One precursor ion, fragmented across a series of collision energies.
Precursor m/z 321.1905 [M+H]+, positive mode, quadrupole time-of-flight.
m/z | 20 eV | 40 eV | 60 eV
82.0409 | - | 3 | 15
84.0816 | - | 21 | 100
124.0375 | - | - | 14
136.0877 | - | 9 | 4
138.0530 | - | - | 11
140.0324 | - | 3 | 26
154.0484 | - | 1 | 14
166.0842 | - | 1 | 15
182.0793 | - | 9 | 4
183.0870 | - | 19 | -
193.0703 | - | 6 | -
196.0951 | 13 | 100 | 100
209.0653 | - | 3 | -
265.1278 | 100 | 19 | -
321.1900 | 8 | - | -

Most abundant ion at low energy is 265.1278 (C10H16F3N4O+); at high energy it is 196.0951 (C8H13F3NO+).
Fragments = 265.1278 C10H16F3N4O+; 196.0951 C8H13F3NO+; 166.0842 C7H11F3N+; 154.0484 C5H7F3NO+; 140.0324 C4H5F3NO+; 138.0530 C5H7F3N+; 124.0375 C4H5F3N+; 84.0816 C5H10N+
Formula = C14H23F3N4O
Smiles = CC1(C)CN(Cc2ncnn2C(C)(C)C)CC(C(F)(F)F)O1
